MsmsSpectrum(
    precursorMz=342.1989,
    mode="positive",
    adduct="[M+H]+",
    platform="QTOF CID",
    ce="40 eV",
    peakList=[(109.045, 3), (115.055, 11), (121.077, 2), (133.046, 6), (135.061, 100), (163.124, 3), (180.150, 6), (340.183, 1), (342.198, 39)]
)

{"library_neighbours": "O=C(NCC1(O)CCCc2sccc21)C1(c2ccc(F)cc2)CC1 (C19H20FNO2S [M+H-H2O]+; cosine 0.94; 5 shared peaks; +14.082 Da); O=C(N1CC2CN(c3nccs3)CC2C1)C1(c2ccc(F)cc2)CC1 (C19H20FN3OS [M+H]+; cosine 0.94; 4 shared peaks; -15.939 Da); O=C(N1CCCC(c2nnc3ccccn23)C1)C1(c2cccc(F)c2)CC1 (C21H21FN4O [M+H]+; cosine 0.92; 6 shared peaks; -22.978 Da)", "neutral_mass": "341.1903", "formula": "C20H24FN3O", "diagnostic_ions": "109.045 = fluorobenzyl", "smiles": "Cn1ccnc1CC1CCCN(C(=O)C2(c3ccc(F)cc3)CC2)C1"}
